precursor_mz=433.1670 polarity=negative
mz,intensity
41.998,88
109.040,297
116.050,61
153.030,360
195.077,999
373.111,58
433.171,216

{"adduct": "[M-H]-", "neutral_mass": "434.1754", "formula": "C24H23FN4O3", "precursor_ion": "C24H22FN4O3-", "fragments": "195.077 C9H11N2O3-; 153.030 C6H5N2O3-; 109.040 C5H5N2O-; 41.998 CNO-", "diagnostic_ions": "41.998 = cyanate", "smiles": "CC1=C(C(=O)OC(C)C)C(c2cn(-c3ccccc3)nc2-c2ccc(F)cc2)NC(=O)N1", "instrument": "Orbitrap ID-X", "collision_energy": "NCE 20/30/60 merged"}
